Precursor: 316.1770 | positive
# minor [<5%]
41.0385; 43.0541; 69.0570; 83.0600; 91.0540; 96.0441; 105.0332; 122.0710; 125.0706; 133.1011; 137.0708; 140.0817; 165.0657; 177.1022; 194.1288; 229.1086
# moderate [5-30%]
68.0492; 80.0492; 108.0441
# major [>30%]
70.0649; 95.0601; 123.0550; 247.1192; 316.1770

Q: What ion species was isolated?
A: [M+H]+
Q: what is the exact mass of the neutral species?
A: 315.1695
Q: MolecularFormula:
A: C16H21N5O2
Q: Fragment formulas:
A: 247.1192 C12H15N4O2+; 123.0550 C6H7N2O+; 70.0649 C4H8N+
Q: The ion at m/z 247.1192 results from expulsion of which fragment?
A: C4H7N
Q: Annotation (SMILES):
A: c1nccc(CNC(=O)Cn2cc(C)cn2)c1OC1CCNC1
Q: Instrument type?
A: Orbitrap ID-X
Q: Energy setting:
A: NCE 15/20/30/60 merged
